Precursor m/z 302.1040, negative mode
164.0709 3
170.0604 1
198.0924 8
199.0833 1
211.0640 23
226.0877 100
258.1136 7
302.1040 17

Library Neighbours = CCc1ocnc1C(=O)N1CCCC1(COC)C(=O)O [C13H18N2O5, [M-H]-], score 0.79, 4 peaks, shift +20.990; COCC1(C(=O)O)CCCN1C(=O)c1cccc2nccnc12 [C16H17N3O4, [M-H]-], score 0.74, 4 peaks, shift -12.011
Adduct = [M-H]-
Formula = C16H17NO5
Fragments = 258.1136 C15H16NO3-; 226.0877 C14H12NO2-; 211.0640 C13H9NO2-; 198.0924 C13H12NO-
Smiles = COc1ccc(C)cc1C(=O)NCc1cc(C(=O)O)c(C)o1
Instrument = Bruker timsTOF Pro 2
Collision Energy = 20 eV
Ccs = 182.1
